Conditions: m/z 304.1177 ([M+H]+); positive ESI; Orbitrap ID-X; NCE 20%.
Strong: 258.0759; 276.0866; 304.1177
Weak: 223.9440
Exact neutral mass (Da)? 303.1107. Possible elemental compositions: C16H17NO5 (-0.8 ppm), C11H18ClN5O3 (+2.0 ppm), C11H17F4NO4 (+3.5 ppm), C17H21NS2 (-3.7 ppm), C11H20F3NO3S (-3.9 ppm); 20 CHNOPSFCl formulas within 5 ppm. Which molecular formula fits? C16H17NO5. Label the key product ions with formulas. 276.0866 C14H14NO5+, 258.0759 C14H12NO4+. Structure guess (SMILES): CCOC(=O)c1c(O)cc(=O)n(-c2ccc(OC)cc2)c1C.
